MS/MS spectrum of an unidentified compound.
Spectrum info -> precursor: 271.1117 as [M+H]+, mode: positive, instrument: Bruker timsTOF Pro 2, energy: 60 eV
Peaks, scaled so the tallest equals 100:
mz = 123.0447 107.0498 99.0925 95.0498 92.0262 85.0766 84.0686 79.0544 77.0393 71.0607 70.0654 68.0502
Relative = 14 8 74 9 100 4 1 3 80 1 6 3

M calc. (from [M+H]+): 271.1117 - 1.0073 = 270.1044 Da
Mass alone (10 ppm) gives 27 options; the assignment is C12H18N2O3S, error +2.3 ppm, RDBE 5.
Going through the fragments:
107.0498 C7H7O+, loss of C5H12N2O2S
99.0925 C5H11N2+, loss of C7H8O3S
95.0498 C6H7O+, loss of C6H12N2O2S
92.0262 C6H4O+, loss of C6H15N2O2S
77.0393 C6H5+, loss of C6H14N2O3S; phenyl
Interpreted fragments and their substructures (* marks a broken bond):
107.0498 *c1ccc(OC)cc1
99.0925 *N1CCCNCC1
95.0498 *Oc1ccc(*)cc1
92.0262 *Oc1ccc(*)cc1
Result: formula C12H18N2O3S, SMILES COc1ccc(S(=O)(=O)N2CCCNCC2)cc1
